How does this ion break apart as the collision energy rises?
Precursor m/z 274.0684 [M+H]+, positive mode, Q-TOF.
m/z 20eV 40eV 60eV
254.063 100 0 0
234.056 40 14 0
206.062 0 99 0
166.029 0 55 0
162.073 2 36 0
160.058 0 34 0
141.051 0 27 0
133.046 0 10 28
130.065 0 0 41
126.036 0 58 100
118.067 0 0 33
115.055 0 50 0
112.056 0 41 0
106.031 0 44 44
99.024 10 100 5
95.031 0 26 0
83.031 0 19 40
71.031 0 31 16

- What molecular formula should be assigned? C12H10F3NO3
- Can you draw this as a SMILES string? O=C(O)c1ccc(NC(=O)C2CC(F)(F)C2)c(F)c1
- Compound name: 4-(3,3-difluorocyclobutaneamido)-3-fluorobenzoic acid
